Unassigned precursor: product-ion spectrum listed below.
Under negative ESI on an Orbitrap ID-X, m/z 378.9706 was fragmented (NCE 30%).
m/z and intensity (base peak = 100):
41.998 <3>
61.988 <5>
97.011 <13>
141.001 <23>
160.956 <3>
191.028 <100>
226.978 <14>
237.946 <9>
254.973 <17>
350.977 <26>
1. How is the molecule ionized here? [M-H]-
2. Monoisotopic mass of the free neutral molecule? 379.9789
3. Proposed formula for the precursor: C16H9Cl2N2O3S-
4. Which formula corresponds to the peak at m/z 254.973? C10H5Cl2N2O2-
5. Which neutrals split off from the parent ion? CO (carbon monoxide) to 350.977
6. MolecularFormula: C16H10Cl2N2O3S
7. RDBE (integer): 12
8. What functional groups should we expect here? amide, benzene ring, thiophene, aryl chloride
9. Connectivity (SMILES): Cc1cc(C(=O)NN=Cc2coc3c(Cl)cc(Cl)cc3c2=O)cs1
10. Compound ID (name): N'-[(6,8-dichloro-4-oxo-4H-chromen-3-yl)methylene]-5-methyl-3-thiophenecarbohydrazide
